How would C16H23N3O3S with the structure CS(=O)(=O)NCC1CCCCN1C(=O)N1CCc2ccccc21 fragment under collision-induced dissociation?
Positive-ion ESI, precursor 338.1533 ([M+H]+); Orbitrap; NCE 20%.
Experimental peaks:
Peak | mz | I | Ion
--- | --- | --- | ---
1 | 219.0801 | 43 | C8H15N2O3S+
2 | 146.0600 | 32 | C9H8NO+
3 | 141.1022 | 50 | C7H13N2O+
4 | 120.0807 | 100 | C8H10N+
